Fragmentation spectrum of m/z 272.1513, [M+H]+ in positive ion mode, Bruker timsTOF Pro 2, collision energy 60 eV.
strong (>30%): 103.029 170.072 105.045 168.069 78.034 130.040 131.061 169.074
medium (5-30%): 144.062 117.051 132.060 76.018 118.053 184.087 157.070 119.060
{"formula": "C14H17N5O", "smiles": "N#Cc1ncccc1N1CCCC(N2CCNC2=O)C1"}
